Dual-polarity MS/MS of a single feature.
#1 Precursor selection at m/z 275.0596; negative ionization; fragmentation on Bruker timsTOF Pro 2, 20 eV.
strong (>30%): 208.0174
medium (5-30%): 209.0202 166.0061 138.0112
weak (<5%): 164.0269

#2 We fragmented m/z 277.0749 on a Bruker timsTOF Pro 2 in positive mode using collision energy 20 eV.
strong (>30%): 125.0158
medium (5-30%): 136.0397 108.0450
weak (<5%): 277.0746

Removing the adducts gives 276.0669 from 275.0596 as [M-H]-, 276.0676 from 277.0749 as [M+H]+.
1. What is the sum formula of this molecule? C14H13ClN2O2
2. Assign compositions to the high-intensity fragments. from the [M+H]+ precursor, 136.0397 C7H6NO2+; 125.0158 C7H6Cl+; 108.0450 C6H6NO+
3. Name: N-[(4-chlorophenyl)methyl]-3-cyclopropyl-1,2-oxazole-4-carboxamide
4. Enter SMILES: O=C(NCc1ccc(Cl)cc1)c1conc1C1CC1
